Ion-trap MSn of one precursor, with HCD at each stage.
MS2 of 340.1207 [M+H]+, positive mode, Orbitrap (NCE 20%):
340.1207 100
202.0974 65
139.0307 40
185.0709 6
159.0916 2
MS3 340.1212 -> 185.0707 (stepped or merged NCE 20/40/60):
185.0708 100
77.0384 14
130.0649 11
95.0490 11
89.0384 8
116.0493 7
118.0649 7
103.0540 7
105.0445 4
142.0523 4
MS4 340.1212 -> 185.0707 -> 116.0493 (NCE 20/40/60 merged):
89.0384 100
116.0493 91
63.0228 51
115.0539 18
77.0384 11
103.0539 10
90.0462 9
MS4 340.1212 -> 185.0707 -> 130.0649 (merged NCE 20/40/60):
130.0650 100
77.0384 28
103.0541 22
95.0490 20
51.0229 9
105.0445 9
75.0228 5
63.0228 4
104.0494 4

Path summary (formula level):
C19H19ClN3O+ -(C8H10ClN)-> C11H9N2O+ -(C3H3NO)-> C8H6N+
C19H19ClN3O+ -(C8H10ClN)-> C11H9N2O+ -(C2HNO)-> C9H8N+
formula	C19H18ClN3O
smiles	Cc1c(C(=O)NC(C)c2ccc(Cl)cc2)cnn1-c1ccccc1
